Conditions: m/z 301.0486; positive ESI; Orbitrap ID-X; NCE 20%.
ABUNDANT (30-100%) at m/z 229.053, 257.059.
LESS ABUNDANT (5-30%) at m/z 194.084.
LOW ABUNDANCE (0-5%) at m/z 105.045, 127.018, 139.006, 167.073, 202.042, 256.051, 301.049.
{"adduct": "[M+H]+", "formula": "C14H9ClN4O2", "smiles": "O=C(O)c1nnn(-c2ccc(Cl)cc2)c1-c1ccncc1"}
